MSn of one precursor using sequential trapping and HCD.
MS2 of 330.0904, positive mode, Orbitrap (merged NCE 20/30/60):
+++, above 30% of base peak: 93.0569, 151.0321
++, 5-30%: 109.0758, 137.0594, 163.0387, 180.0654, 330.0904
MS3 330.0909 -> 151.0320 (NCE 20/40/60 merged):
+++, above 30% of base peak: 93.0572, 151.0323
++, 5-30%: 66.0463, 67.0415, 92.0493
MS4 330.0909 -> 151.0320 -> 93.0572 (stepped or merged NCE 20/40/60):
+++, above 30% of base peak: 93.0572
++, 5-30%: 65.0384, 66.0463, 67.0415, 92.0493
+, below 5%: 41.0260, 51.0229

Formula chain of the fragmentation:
C16H16N3O3S+ -(C9H9NO3)-> C7H7N2S+ -(CNS)-> C6H7N+
Adduct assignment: [M+H]+
Anyone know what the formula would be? C16H15N3O3S
Suggested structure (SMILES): O=C(NC(=S)NCc1cccnc1)c1ccc2c(c1)OCCO2
